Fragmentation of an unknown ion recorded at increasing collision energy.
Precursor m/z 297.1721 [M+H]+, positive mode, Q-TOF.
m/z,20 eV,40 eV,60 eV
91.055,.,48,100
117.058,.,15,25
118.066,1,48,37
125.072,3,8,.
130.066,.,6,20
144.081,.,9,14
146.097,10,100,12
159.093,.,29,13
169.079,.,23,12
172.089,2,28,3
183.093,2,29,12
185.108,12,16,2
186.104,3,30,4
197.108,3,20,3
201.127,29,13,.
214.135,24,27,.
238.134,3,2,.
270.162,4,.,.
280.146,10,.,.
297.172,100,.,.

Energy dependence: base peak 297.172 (C17H21N4O+) at low CE -> 91.055 (C7H7+) at high CE.
What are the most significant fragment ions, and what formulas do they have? 280.146 C17H18N3O+; 214.135 C13H16N3+; 197.108 C13H13N2+; 186.104 C11H12N3+; 185.108 C12H13N2+; 183.093 C12H11N2+; 172.089 C10H10N3+; 169.079 C11H9N2+. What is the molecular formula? C17H20N4O. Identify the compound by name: 5-ethyl-N-[(5-methyl-1,2-oxazol-3-yl)methyl]-1-(2-methylphenyl)-1H-pyrazol-4-amine. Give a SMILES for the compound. CCc1c(NCc2cc(C)on2)cnn1-c1ccccc1C.
